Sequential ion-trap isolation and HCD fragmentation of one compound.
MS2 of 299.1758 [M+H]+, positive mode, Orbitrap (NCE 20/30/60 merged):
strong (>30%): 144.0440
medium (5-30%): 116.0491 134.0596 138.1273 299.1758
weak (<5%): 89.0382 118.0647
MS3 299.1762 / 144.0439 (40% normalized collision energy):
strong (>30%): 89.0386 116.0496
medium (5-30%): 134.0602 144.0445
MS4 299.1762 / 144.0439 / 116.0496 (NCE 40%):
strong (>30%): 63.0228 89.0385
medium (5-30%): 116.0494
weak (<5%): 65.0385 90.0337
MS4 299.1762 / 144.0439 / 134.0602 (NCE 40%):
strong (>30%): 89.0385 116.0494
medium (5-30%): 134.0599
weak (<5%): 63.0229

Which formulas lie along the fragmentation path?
C18H23N2O2+, minus C9H17NO gives C9H6NO+, minus CO gives C8H6N+
{"formula": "C18H22N2O2", "smiles": "O=C(NCC1CCOC2(CCC2)C1)c1cc2ccccn2c1", "name": "N-({5-oxaspiro[3.5]nonan-8-yl}methyl)indolizine-2-carboxamide"}
